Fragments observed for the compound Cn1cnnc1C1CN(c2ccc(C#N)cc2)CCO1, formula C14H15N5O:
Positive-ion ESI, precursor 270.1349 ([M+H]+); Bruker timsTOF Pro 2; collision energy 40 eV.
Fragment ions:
[129.046, 314]
[131.061, 671]
[143.062, 301]
[145.077, 999]
[159.093, 333]
[169.077, 278]
[173.072, 490]
[187.088, 325]
CCS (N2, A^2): 166.3
